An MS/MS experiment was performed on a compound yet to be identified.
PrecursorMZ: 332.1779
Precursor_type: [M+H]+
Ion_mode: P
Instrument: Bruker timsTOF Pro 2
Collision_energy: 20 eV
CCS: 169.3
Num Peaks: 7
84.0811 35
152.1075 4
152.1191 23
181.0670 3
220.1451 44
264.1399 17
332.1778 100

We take [M+H]+, so the intact neutral weighs 332.1779 - 1.0073 = 331.1706 Da.
Only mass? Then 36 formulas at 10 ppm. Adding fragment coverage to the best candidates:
C18H22FN3O2 +3.1 ppm, 100%
C10H21N9O4 -3.1 ppm, 100%
C21H21N3O +6.5 ppm, 100%
On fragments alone C18H22FN3O2 and C10H21N9O4 are a draw. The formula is C18H22FN3O2 (+3.1 ppm, RDBE 9).
How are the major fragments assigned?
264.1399 C15H19FNO2+, loss of C3H4N2
152.1075 C9H14NO+, loss of C9H9FN2O
84.0811 C5H10N+, loss of C13H13FN2O2; tetrahydropyridinium (piperidine type)
Substructure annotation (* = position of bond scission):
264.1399 *C1CCCN(C(=O)CCCOc2cccc(F)c2)C1
152.1075 *CCCC(=O)N1CCCC(*)C1
84.0811 *C1CCCN(*)C1
The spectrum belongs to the C18H22FN3O2 compound C(=O)(CCCOc1cccc(F)c1)N1CCCC(n2cccn2)C1.
